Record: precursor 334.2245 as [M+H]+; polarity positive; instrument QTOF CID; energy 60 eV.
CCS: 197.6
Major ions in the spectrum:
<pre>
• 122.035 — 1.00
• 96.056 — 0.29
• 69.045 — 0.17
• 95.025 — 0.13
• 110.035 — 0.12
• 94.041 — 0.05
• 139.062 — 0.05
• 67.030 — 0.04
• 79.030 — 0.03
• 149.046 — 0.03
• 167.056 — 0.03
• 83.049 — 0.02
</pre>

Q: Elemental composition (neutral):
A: C17H27N5O2
Q: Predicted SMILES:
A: C=CCC(CC)NC(=O)Nc1cnn(CC(=O)NC2CCCC2)c1
Q: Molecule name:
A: N-cyclopentyl-2-(4-{[(hex-5-en-3-yl)carbamoyl]amino}-1H-pyrazol-1-yl)acetamide
